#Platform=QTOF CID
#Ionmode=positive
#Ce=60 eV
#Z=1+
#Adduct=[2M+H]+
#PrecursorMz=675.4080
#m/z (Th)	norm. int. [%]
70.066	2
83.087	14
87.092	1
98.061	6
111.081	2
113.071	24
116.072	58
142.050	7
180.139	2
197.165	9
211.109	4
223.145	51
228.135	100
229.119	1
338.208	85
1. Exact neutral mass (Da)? 337.2002
2. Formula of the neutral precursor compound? C17H27N3O4
3. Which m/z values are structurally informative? 70.066 = pyrrolinium (proline/pyrrolidine immonium)
4. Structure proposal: C(=O)(O)C1CCN(C(=O)NC2CCN(C(=O)C3CCCCC3)C2)C1
